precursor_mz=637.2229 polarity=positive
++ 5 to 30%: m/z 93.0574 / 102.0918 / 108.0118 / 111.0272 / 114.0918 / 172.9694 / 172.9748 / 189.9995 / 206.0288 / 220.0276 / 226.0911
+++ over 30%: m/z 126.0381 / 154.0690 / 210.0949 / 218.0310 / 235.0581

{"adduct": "[2M+H]+", "formula": "C13H22N2O3S2", "precursor_ion": "C26H45N4O6S4+", "groups": "amide, sulfonamide, thiophene", "smiles": "c1cc(CCNC(=O)C(C)(C)C)sc1S(=O)(=O)N(C)C", "instrument": "Bruker timsTOF Pro 2", "collision_energy": "60 eV", "ccs": "236.0"}
